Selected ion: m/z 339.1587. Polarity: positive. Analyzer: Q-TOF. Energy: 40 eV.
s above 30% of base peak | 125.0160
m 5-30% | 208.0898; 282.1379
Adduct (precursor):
[M+H]+
Formulas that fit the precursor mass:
C16H23ClN4O2 (+1.4 ppm), C16H22F4O3 (+2.7 ppm), C16H31ClOS2 (+2.8 ppm); 53 CHNOPSFCl formulas within 10 ppm
Formula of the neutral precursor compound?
C16H23ClN4O2
Fragmentation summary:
282.1379 C14H21ClN3O+; 208.0898 C12H15ClN+; 125.0160 C7H6Cl+
Identify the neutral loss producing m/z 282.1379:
C2H3NO
Groups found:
amide, primary amine, tertiary amine, benzene ring, piperidine, aryl chloride
Please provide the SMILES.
NCC(=O)NCC(=O)NC1CCN(Cc2ccc(Cl)cc2)CC1
